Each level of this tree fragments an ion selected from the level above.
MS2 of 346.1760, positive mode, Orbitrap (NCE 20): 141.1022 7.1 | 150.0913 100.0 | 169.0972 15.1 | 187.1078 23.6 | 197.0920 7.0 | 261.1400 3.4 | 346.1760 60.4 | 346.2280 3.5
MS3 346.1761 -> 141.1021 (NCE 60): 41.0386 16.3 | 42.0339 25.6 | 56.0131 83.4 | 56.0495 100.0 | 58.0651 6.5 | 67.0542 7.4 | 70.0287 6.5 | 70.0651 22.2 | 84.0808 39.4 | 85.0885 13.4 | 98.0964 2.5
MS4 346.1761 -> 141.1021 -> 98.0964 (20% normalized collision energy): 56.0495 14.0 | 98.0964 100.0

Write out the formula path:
C18H24N3O4+ -(C11H11NO3)-> C7H13N2O+ -(CHNO)-> C6H12N+
1. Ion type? [M+H]+
2. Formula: C18H23N3O4
3. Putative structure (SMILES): CCC1(CC)NC(=O)N(CC(=O)N2CCc3ccc(O)cc3C2)C1=O
